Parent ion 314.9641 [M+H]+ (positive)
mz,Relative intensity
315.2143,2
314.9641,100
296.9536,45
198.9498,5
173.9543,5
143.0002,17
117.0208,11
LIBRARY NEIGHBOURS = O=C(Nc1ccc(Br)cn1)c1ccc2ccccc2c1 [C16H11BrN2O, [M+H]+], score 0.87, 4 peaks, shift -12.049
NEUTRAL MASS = 313.9570
FORMULA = C10H8BrClN4O
FRAGMENTS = 296.9536 C10H7BrClN4+, 198.9498 C6H4BrN2O+, 143.0002 C5H4ClN2O+, 117.0208 C4H6ClN2+
SMILES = Cn1ncc(Cl)c1C(=O)Nc1ccc(Br)cn1
INSTRUMENT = Orbitrap ID-X
COLLISION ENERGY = NCE 20%
